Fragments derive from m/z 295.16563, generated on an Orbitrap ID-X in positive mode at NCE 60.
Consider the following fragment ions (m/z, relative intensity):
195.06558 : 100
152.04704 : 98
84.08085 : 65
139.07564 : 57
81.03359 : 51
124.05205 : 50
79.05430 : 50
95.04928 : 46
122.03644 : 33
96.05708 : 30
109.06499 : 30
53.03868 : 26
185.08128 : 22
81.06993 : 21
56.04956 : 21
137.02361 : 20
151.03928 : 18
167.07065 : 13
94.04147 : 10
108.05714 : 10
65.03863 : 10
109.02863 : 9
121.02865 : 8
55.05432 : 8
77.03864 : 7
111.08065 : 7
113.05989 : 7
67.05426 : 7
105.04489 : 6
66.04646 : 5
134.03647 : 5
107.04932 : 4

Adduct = [M+H]+
Fragments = 195.06558 C10H11O4+, 152.04704 C8H8O3+, 139.07564 C8H11O2+, 84.08085 C5H10N+, 81.03359 C5H5O+
Diagnostic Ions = 84.08085 = tetrahydropyridinium (piperidine type)
Formula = C15H22N2O4
Rdbe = 6
Groups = amide, methoxy, secondary amine, benzene ring, piperidine
Smiles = COc1cc(C(=O)NC2CCCNC2)cc(OC)c1OC
Name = troxipide
